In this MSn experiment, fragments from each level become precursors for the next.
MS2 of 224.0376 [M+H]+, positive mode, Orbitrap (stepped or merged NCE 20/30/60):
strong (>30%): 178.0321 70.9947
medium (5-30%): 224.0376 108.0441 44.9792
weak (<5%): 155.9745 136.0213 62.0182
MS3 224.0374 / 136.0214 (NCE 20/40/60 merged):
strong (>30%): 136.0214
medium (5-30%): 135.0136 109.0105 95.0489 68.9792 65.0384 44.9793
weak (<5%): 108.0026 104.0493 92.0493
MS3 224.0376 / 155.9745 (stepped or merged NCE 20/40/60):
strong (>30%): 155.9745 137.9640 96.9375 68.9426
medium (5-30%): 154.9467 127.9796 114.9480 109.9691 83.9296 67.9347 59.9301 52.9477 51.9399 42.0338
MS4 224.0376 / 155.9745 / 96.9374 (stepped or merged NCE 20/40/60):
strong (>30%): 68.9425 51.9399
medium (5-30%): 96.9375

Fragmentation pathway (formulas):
C10H10NO3S+, minus C3H4O3 gives C7H6NS+
- Give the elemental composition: C10H9NO3S
- Compound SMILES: Cc1ccc(-c2nc(CC(=O)O)cs2)o1
